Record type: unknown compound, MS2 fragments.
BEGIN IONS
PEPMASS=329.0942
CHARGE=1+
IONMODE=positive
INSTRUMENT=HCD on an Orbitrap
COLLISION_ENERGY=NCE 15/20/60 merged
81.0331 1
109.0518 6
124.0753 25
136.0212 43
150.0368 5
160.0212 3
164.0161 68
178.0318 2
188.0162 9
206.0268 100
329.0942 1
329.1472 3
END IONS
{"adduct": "[M+H]+", "neutral_mass": "328.0882", "precursor_ion": "C17H17N2O3S+", "formula": "C17H16N2O3S", "groups": "amide; lactam; methoxy; thioether; benzene ring", "name": "N-(2-methoxyphenyl)-2-(3-oxo-3,4-dihydro-2H-1,4-benzothiazin-2-yl)acetamide", "smiles": "c1(NC(=O)CC2Sc3ccccc3NC2=O)ccccc1OC"}
